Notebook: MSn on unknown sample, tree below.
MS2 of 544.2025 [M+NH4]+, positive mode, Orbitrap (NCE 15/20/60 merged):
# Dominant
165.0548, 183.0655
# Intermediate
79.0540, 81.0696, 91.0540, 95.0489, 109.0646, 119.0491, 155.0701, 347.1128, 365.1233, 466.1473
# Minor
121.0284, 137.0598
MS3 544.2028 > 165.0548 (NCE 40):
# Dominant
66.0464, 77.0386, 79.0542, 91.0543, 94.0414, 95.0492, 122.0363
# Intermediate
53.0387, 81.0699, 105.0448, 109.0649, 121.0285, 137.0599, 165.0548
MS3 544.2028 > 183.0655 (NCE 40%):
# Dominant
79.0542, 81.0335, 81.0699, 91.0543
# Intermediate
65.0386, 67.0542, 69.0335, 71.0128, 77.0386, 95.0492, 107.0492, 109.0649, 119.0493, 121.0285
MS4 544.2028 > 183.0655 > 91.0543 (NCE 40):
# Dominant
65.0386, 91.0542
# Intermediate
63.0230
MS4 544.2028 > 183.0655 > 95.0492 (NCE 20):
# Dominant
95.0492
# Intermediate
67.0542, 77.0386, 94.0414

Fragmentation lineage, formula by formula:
C24H34NO13+ -(C15H25NO10)-> C9H9O3+
C24H34NO13+ -(C15H23NO9)-> C9H11O4+ -(C2H4O4)-> C7H7+
C24H34NO13+ -(C15H23NO9)-> C9H11O4+ -(C3H4O3)-> C6H7O+
{"formula": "C24H30O13", "class": "Hydrolyzable tannins", "name": "6-O-Veratroylcatalpol", "smiles": "C1(O)C(OC2OC=CC3C(OC(=O)c4ccc(OC)c(OC)c4)C4OC4(CO)C23)OC(CO)C(O)C1O", "reported_from": "Veronica persica, Veronica kellereri, Veronica cymbalaria and 2 more"}
